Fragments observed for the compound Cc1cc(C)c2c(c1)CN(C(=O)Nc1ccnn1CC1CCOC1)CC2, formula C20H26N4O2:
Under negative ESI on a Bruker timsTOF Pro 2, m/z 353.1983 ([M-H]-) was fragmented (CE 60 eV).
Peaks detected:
>30%: 82.0408. 5-30%: 81.0332 107.0125 108.0200 120.0202 136.0875 144.0818 156.0815 158.0975. <5%: 94.0407 132.0565 134.0722.
Ion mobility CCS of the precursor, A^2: 192.7
